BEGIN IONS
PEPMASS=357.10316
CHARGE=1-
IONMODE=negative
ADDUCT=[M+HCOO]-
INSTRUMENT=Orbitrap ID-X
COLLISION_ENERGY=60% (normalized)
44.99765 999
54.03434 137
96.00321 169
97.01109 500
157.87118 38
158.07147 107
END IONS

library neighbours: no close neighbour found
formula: C16H16N4OS
rdbe: 11
smiles: c1(CC(=O)NCc2cc(-c3ccncc3)nn2C)cccs1
